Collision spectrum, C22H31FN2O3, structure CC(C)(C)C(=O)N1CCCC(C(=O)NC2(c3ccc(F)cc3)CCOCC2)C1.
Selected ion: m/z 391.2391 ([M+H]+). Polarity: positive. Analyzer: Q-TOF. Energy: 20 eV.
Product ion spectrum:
above 30% of base peak: 213.1601 [C11H21N2O2+]. 5-30%: 179.0870 [C11H12FO+],196.1340,391.2395 [C22H32FN2O3+].
CCS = 190.0
